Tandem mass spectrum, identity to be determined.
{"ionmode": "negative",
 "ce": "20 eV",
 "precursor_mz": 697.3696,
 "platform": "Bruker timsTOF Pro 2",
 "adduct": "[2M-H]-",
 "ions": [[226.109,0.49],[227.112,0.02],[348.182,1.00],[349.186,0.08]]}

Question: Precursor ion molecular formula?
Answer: C38H53N2O10-
Question: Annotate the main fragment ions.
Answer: 348.182 C19H26NO5-; 226.109 C11H16NO4-
Question: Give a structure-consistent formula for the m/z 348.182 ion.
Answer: C19H26NO5-
Question: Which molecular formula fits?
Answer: C19H27NO5
Question: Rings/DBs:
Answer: 7
Question: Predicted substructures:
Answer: carboxylic acid; amide; benzene ring
Question: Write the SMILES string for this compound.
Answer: Cc1ccc(C)c(OCCC(=O)N(CCC(=O)O)C2CCOCC2)c1
